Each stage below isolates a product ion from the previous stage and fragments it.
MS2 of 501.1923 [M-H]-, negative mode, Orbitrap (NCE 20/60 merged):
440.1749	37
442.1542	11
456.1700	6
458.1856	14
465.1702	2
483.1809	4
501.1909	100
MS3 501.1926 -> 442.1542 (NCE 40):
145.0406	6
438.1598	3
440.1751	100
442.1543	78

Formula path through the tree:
C31H25N4O3- -(C2H5NO)-> C29H20N3O2-
MolecularFormula: C31H26N4O3
In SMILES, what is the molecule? Cc1c(-c2ccc(C(N)=O)c3[nH]c4cc(C(C)(C)O)ccc4c23)cccc1-n1cnc2ccccc2c1=O
